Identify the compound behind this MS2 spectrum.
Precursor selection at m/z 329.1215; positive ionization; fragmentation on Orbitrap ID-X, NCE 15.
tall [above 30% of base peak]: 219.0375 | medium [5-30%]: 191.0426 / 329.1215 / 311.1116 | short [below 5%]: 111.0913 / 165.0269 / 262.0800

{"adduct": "[M+H]+", "fragments": "311.1116 C14H14F3N4O+, 219.0375 C8H6F3N2O2+, 191.0426 C7H6F3N2O+", "neutral_losses": "H2O (water) to 311.1116", "formula": "C14H15F3N4O2", "smiles": "CC(C(=O)NCCn1cccc1)n1nc(C(F)(F)F)ccc1=O"}
